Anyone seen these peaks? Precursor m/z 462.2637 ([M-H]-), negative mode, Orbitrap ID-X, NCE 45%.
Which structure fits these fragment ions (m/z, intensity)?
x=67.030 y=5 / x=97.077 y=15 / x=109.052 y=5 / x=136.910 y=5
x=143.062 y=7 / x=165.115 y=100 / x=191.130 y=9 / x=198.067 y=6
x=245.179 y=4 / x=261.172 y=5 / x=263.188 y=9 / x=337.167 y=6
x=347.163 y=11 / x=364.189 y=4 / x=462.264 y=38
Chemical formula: C25H33N7O2. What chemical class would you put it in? Imidazoles. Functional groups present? amide, alcohol, benzene ring, imidazole, pyrimidine. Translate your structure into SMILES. CCCCNc1ncc(C(=O)NCc2ccc(-n3ccnc3)cc2)c(NC2CCC(O)CC2)n1.
